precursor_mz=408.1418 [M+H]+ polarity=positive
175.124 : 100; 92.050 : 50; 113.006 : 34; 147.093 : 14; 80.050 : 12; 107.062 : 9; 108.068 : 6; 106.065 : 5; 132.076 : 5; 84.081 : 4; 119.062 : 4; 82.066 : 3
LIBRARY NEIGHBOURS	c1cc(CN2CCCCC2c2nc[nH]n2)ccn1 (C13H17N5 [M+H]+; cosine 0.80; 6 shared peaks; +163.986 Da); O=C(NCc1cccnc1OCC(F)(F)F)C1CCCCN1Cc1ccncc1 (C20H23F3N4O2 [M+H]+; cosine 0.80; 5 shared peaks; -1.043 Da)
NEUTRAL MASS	407.1337
FORMULA	C19H25N3O3S2
FRAGMENTS	175.124 C11H15N2+, 147.093 C9H11N2+, 107.062 C6H7N2+, 92.050 C6H6N+, 80.050 C5H6N+
SMILES	c1cc(CN2CCCCC2C(=O)NCc2ccc(S(=O)(=O)CC)s2)ccn1
INSTRUMENT	Bruker timsTOF Pro 2
COLLISION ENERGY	60 eV
CCS	185.4
